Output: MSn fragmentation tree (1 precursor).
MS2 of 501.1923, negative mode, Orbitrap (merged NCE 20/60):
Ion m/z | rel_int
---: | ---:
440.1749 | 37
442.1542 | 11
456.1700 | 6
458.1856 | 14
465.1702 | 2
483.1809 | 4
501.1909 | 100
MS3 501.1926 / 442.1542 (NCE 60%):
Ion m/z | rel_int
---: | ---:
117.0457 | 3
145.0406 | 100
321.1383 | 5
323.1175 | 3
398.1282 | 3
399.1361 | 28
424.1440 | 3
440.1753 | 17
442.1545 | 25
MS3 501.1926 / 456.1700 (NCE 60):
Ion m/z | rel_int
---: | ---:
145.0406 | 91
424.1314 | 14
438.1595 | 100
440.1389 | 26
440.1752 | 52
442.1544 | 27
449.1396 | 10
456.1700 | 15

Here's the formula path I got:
C31H25N4O3-, minus C2H5NO gives C29H20N3O2-
C31H25N4O3-, minus CH3NO gives C30H22N3O2-
1. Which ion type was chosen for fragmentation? [M-H]-
2. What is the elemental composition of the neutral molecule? C31H26N4O3
3. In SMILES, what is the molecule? Cc1c(-c2ccc(C(N)=O)c3[nH]c4cc(C(C)(C)O)ccc4c23)cccc1-n1cnc2ccccc2c1=O
